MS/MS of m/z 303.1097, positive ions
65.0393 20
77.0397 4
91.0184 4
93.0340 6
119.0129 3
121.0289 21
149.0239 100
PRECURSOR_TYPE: [M+H]+
Neutral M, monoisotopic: 302.1015
Molecular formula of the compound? C14H14N4O4
Functional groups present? amide; benzene ring; morpholine
Structure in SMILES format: O=C(c1cccc2c1OCO2)N1CCOCC1c1nc[nH]n1
Best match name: 4-(1,3-dioxaindane-4-carbonyl)-3-(1H-1,2,4-triazol-3-yl)morpholine
MS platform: Bruker timsTOF Pro 2
CE: 60 eV
Collision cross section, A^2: 165.8
